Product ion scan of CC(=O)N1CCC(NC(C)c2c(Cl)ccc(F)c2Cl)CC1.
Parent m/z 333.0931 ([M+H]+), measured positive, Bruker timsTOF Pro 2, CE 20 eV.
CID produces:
333.093 100
143.119 96
126.092 87
190.983 38
84.081 23
220.010 7
